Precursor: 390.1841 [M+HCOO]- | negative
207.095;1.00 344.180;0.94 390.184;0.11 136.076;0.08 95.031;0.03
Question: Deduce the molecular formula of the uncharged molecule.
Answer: C19H24FN3O2
Question: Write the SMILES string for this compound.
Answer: CC1CC1N1CC(NC(=O)NC2(c3cccc(F)c3)CCC2)CC1=O
Question: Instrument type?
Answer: Bruker timsTOF Pro 2
Question: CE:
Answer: stepped 20/40/60 eV
Question: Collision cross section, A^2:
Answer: 198.5
